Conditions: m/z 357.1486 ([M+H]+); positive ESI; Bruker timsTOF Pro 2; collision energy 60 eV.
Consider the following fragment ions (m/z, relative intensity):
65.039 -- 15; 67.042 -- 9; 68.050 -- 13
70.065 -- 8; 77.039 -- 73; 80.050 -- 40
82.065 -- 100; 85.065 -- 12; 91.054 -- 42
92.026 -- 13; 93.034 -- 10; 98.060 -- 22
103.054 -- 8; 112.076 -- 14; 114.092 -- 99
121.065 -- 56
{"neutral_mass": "356.1406", "formula": "C16H24N2O5S", "smiles": "CCOc1cccc(S(=O)(=O)N2CCCC2(COC)C(=O)NC)c1"}
